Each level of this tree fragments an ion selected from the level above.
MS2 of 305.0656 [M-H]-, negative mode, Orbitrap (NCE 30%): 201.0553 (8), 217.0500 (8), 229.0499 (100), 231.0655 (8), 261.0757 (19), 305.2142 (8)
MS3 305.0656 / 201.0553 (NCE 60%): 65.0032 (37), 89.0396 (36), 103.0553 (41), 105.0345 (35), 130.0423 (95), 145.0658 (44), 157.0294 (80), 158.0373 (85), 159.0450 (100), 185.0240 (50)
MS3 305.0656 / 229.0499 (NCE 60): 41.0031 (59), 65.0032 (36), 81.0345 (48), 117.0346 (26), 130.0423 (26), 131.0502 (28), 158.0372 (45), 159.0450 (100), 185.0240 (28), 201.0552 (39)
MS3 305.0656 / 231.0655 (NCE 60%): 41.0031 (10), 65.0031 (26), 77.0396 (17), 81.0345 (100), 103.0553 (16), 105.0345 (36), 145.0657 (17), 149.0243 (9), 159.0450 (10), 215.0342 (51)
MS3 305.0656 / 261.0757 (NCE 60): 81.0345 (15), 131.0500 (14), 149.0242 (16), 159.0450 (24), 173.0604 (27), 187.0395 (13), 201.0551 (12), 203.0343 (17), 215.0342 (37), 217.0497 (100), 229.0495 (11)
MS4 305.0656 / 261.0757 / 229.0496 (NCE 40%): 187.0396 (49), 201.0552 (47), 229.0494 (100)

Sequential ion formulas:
C15H13O7-, minus C3H4O4 gives C12H9O3-
C15H13O7-, minus C2H4O3 gives C13H9O4-
C15H13O7-, minus C2H2O3 gives C13H11O4-
C15H13O7-, minus CO2 gives C14H13O5-, minus CH4O gives C13H9O4-
{"formula": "C15H14O7", "class": "Phenylpropanoids and polyketides / Isocoumarins and derivatives", "smiles": "c1(O)cc2cc(C)oc(=O)c2c(O)c1C=CC(OC)C(=O)O"}
